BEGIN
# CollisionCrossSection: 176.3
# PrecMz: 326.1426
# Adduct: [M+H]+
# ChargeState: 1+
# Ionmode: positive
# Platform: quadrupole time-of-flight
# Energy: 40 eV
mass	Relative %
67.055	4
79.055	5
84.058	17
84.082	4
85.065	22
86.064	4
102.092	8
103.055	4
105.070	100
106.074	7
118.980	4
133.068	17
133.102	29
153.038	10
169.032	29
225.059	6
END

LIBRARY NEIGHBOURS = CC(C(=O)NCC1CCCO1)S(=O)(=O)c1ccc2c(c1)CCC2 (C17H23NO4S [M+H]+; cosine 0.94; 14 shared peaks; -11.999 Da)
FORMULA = C16H23NO4S
RDBE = 6
GROUPS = amide, sulfone, benzene ring
SMILES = Cc1ccc(S(=O)(=O)C(C)C(=O)NCC2CCCO2)cc1C
